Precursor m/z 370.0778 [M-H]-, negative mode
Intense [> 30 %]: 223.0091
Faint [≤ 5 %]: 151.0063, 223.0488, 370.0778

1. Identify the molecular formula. C19H18ClN3OS
2. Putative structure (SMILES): O=C(Cc1csc(Nc2cccc(Cl)c2)n1)NCCc1ccccc1
3. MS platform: Orbitrap ID-X
4. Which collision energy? NCE 30%
